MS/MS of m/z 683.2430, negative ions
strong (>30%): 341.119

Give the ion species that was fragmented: [2M-H]-
If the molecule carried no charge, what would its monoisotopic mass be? 342.1249
Candidate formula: C15H22N2O5S
MS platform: Bruker timsTOF Pro 2
Collision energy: 20 eV
CCS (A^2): 247.0
